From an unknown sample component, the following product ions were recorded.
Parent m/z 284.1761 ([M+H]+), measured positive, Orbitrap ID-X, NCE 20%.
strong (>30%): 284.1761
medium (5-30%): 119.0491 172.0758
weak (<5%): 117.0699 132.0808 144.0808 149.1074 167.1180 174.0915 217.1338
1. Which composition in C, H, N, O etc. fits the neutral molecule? C17H21N3O
2. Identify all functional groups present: secondary amine, tertiary amine, benzene ring, pyrrolidine
3. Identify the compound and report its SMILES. Cc1ccc(-c2nc(CN3CC4CNCC4C3)co2)cc1
